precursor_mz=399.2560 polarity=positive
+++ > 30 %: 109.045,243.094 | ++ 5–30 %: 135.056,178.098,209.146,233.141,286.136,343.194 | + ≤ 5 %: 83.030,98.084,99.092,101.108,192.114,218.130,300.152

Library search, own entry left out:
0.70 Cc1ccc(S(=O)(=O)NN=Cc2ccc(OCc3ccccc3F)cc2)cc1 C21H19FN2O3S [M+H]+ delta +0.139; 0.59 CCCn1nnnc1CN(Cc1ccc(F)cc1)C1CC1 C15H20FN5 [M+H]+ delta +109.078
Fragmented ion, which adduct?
[M+H]+
Candidate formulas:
C25H35ClN2 (-0.4 ppm), C23H31FN4O (+1.3 ppm), C26H30N4 (+4.2 ppm), C22H35FO5 (+4.7 ppm); 49 CHNOPSFCl formulas within 10 ppm
Molecular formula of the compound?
C23H31FN4O
Formula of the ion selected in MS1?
C23H32FN4O+
Which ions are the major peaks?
343.194 C19H24FN4O+, 300.152 C17H19FN3O+, 286.136 C16H17FN3O+, 233.141 C12H17N4O+, 209.146 C12H18FN2+, 178.098 C9H12N3O+, 135.056 C7H7N2O+, 109.045 C7H6F+
List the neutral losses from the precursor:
C4H8 (butene) to 343.194
Anything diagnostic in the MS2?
109.045 = fluorobenzyl
Contained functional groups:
amide; tertiary amine; benzene ring; piperazine; pyrazole; aryl fluoride
Annotated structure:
CC1CN(Cc2ccc(F)cc2)CCN1C(=O)c1cc(C2CC2)n(C(C)(C)C)n1
Instrument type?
Bruker timsTOF Pro 2
Energy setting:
40 eV
Collision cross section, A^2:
207.1
